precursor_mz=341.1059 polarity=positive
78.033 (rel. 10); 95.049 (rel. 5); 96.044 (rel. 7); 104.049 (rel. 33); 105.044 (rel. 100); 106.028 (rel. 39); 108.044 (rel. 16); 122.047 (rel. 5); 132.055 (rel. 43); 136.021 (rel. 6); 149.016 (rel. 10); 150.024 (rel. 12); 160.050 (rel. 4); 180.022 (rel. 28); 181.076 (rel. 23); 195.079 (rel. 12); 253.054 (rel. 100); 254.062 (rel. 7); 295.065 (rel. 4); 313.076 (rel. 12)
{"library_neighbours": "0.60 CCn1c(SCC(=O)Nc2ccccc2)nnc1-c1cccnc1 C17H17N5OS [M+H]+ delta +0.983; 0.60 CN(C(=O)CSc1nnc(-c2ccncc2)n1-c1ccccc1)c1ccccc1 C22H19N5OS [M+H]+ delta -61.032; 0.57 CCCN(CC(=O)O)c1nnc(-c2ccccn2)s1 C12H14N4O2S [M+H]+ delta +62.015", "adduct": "[M+H]+", "formula": "C17H16N4O2S", "precursor_ion": "C17H17N4O2S+", "fragments": "313.076 C15H13N4O2S+; 295.065 C15H11N4OS+; 253.054 C13H9N4S+; 78.033 C5H4N+", "neutral_losses": "C2H4 (ethylene) to 313.076; C2H6O (ethanol) to 295.065", "groups": "ester; thioether; benzene ring; pyridine", "smiles": "CCOC(=O)CSc1nnc(-c2cccnc2)n1-c1ccccc1", "instrument": "Orbitrap ID-X", "collision_energy": "60% (normalized)"}
